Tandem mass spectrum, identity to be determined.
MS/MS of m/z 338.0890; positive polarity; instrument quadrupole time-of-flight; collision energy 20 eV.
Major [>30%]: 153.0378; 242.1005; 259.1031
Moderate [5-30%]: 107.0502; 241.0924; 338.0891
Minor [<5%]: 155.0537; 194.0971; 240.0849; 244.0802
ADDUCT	[M+H]+
FORMULA	C16H19NO3S2
GROUPS	aniline nitrogen, benzene ring
SMILES	CN(Cc1ccc(S(C)=O)cc1)c1ccccc1S(C)(=O)=O
